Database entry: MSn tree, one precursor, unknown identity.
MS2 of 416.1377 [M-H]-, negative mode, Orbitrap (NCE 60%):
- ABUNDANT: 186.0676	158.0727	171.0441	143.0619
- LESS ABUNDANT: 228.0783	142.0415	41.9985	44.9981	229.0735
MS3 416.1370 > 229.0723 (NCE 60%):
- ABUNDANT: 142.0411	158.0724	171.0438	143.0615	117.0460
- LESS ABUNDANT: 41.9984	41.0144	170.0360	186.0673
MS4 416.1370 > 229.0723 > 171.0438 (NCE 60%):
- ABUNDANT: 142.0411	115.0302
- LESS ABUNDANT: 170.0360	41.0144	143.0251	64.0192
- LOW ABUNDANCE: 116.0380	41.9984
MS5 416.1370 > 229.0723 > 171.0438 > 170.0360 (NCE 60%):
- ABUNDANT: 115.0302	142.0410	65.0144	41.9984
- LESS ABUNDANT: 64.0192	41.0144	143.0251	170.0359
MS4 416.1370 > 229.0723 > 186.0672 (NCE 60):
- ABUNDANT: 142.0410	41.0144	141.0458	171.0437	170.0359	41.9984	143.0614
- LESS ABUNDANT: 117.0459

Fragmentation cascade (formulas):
C22H18N5O4- -(C11H9NO2)-> C11H9N4O2- -(C2H4NO)-> C9H5N3O- -(H)-> C9H4N3O-
C22H18N5O4- -(C11H9NO2)-> C11H9N4O2- -(CHNO)-> C10H8N3O-
Which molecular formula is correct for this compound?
C22H19N5O4
Annotation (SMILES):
CC1(c2cccc(-c3noc(CN4CCc5ccccc5C4=O)n3)c2)NC(=O)NC1=O
